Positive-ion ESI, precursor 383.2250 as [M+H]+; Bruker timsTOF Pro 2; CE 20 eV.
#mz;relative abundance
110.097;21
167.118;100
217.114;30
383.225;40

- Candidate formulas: C13H30N6O7 (+0.3 ppm), C16H35ClN4O2S (+2.1 ppm), C22H27FN4O (+2.2 ppm), C14H28F6N4O (+2.6 ppm), C14H31FN6O3S (+3.9 ppm); 50 CHNOPSFCl formulas within 10 ppm
- So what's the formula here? C22H27FN4O
- Translate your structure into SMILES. CC1(C)CN(C(=O)C23CCCN2CCC3)C1c1nccn1-c1ccc(F)cc1
